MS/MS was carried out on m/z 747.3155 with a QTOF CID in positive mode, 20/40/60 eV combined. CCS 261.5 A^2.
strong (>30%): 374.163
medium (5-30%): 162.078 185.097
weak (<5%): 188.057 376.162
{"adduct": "[2M+H]+", "formula": "C21H19N5O2", "fragments": "374.163 C21H20N5O2+; 185.097 C13H13O+; 162.078 C7H8N5+", "smiles": "COc1ccc2cc(C(C)C(=O)Nc3nnc(-c4ccccn4)[nH]3)ccc2c1", "name": "(2S)-2-(6-methoxynaphthalen-2-yl)-N-[5-(pyridin-2-yl)-4H-1,2,4-triazol-3-yl]propanamide"}
